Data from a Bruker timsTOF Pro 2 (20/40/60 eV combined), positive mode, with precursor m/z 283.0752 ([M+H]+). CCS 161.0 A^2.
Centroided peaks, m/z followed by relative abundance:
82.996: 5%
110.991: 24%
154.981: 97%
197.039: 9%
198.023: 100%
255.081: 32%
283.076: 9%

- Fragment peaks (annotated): 255.081 C11H15N2O3S+, 198.023 C8H8NO3S+, 197.039 C8H9N2O2S+, 154.981 C6H3O3S+, 110.991 C5H3OS+, 82.996 C4H3S+
- Give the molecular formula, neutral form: C12H14N2O4S
- Structural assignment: CC1(C)C(=O)NCCN1C(=O)c1ccc(C(=O)O)s1
